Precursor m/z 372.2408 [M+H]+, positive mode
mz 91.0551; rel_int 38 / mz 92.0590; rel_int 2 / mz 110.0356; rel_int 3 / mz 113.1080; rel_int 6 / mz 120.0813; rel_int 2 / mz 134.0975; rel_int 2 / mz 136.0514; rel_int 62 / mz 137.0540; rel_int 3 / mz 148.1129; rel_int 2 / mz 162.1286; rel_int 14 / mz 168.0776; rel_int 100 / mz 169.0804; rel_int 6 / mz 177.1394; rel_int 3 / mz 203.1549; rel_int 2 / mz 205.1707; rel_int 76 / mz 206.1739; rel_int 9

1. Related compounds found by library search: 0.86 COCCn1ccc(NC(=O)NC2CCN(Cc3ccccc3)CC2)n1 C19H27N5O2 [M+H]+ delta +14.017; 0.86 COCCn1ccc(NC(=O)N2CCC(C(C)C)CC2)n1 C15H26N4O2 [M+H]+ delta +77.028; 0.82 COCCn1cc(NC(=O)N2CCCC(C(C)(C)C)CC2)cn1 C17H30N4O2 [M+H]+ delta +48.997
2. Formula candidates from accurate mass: C12H34ClN9S (-3.0 ppm), C20H29N5O2 (+3.8 ppm), C25H29N3 (-7.1 ppm), C13H34FN7S2 (+9.2 ppm), C14H34ClN5O4 (+9.7 ppm); 28 CHNOPSFCl formulas within 10 ppm
3. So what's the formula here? C20H29N5O2
4. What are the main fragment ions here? 205.1707 C13H21N2+, 177.1394 C11H17N2+, 168.0776 C7H10N3O2+, 162.1286 C11H16N+, 136.0514 C6H6N3O+, 113.1080 C6H13N2+, 91.0551 C7H7+
5. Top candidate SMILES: COCCn1ccc(NC(=O)N2CCCN(Cc3ccccc3)CC2C)n1
6. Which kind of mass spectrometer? Bruker timsTOF Pro 2
7. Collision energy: 40 eV
8. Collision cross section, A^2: 191.3
